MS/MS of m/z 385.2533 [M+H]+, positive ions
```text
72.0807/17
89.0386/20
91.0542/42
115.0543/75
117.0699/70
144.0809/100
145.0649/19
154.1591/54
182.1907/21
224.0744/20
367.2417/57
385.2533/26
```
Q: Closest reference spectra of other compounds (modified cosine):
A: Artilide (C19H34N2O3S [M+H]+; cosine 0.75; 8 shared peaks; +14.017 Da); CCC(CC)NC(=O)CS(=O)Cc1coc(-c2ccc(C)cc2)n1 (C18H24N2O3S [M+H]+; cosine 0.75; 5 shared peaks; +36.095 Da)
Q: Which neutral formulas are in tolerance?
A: C20H33F5O (+2.3 ppm), C16H36N2O8 (-3.0 ppm), C20H36N2O3S (+3.5 ppm), C18H38F2N2S2 (+4.1 ppm), C22H34F2O3 (-4.1 ppm); 21 CHNOPSFCl formulas within 5 ppm
Q: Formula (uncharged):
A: C20H36N2O3S
Q: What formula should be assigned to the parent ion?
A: C20H37N2O3S+
Q: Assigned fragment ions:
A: 367.2417 C20H35N2O2S+, 224.0744 C11H14NO2S+, 182.1907 C12H24N+, 154.1591 C10H20N+, 144.0809 C10H10N+, 117.0699 C9H9+, 115.0543 C9H7+, 91.0542 C7H7+
Q: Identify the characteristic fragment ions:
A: 91.0542 = benzyl/tropylium
Q: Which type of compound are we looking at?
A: Phenylbutylamines
Q: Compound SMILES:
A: CCCCCCCN(CC)CCCC(O)c1ccc(NS(C)(=O)=O)cc1
Q: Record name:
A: Ibutilide
Q: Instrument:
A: Orbitrap ID-X, MSn scans merged into one pseudo-MS2
Q: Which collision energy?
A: stepped or merged NCE 20/30/40/60
